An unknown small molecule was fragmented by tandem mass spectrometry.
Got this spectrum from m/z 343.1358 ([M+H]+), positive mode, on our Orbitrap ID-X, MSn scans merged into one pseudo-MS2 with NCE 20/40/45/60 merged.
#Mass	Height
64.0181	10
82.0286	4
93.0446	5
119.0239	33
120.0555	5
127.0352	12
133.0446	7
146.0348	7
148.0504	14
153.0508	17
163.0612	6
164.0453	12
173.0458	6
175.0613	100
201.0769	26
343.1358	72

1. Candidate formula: C18H16F2N4O
2. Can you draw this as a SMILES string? O=c1[nH]cnc2c(N3CCC(c4ccc(F)c(F)c4)CC3)nccc12
